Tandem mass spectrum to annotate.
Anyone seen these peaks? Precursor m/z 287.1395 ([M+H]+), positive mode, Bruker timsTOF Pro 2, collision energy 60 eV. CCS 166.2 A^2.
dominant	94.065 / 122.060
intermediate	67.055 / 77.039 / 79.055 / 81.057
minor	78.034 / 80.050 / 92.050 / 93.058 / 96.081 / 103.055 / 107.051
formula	C16H18N2O3
smiles	Cc1ccc(C(=O)NC(CC(=O)O)c2ccccc2)n1C
